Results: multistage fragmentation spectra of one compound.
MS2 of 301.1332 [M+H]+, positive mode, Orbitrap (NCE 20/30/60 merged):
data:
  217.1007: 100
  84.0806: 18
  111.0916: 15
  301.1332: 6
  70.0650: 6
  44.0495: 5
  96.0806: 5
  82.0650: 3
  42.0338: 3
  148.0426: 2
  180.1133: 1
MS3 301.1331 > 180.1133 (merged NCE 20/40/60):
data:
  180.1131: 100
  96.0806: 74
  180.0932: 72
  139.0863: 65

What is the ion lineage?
C12H21N4O3S+ -(C3H7NO2S)-> C9H14N3O+
1. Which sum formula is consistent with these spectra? C12H20N4O3S
2. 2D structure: Cc1nnc(CN2CCCC(NS(=O)(=O)C3CC3)C2)o1
3. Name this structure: N-{1-[(5-methyl-1,3,4-oxadiazol-2-yl)methyl]piperidin-3-yl}cyclopropanesulfonamide
